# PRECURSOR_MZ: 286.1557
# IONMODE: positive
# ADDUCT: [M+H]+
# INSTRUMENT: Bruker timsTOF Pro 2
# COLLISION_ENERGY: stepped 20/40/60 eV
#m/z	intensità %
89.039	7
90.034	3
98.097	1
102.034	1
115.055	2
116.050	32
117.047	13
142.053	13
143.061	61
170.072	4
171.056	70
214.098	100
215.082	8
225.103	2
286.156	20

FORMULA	C16H19N3O2
SMILES	CC1(C)COCCN1C(=O)c1cccc(-n2cccn2)c1
